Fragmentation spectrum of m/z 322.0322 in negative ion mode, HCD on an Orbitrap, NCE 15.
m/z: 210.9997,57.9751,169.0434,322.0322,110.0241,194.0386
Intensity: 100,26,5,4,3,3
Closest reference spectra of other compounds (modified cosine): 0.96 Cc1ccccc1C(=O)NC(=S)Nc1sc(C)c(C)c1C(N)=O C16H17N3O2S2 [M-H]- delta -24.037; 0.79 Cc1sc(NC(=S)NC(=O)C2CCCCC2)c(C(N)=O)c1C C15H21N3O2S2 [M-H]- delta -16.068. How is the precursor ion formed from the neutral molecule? [M-H]-. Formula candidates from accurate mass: C15H12Cl2FN3 (+0.8 ppm), C13H13N3O3S2 (-1.1 ppm), C11H13ClF2N3O2P (-2.2 ppm), C13H5N7O4 (-2.6 ppm), C13H16ClF2NS2 (+4.3 ppm); 44 CHNOPSFCl formulas within 5 ppm. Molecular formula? C13H13N3O3S2. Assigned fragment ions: 210.9997 C8H7N2OS2-, 169.0434 C7H9N2OS-, 57.9751 CNS-. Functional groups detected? amide, furan, thiophene. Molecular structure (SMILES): Cc1sc(NC(=S)NC(=O)c2ccco2)c(C(N)=O)c1C.
